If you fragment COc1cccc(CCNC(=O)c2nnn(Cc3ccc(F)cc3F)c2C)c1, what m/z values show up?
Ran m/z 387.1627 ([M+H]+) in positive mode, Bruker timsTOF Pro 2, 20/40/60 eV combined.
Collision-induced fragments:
+++, > 30 %	127.036
++, 5–30 %	83.060; 105.070; 135.081; 182.078; 387.163
+, ≤ 5 %	101.020; 107.029; 139.036; 162.072; 180.062; 181.069; 208.057; 232.121; 236.063; 359.156
CCS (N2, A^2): 188.2
